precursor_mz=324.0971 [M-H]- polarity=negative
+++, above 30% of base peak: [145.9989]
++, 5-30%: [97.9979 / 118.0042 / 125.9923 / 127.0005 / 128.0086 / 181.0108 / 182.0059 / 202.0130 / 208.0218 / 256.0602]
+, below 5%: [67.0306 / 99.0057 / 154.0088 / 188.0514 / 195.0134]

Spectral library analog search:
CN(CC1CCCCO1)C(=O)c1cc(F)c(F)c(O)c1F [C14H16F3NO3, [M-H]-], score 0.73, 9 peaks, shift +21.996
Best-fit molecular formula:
C15H14F3N3O2
Predicted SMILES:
O=C(c1cc(F)c(F)c(O)c1F)N1CCCC(n2cccn2)C1
Name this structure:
2,3,6-trifluoro-5-[3-(1H-pyrazol-1-yl)piperidine-1-carbonyl]phenol
Instrument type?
Bruker timsTOF Pro 2
CE:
60 eV
CCS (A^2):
170.1
